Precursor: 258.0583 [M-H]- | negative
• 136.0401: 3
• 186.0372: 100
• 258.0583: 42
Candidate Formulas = C11H11F2NO4 (-0.1 ppm), C10H9N7S (+6.0 ppm), C8H11FN5O2P (+8.2 ppm); 29 CHNOPSFCl formulas within 10 ppm
Formula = C11H11F2NO4
Fragments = 186.0372 C8H6F2NO2-; 136.0401 C7H6NO2-
Groups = carboxylic acid, amide, benzene ring
Smiles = O=C(O)CCNC(=O)c1cccc(OC(F)F)c1
Instrument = Bruker timsTOF Pro 2
Collision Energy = 20/40/60 eV combined
Ccs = 165.3
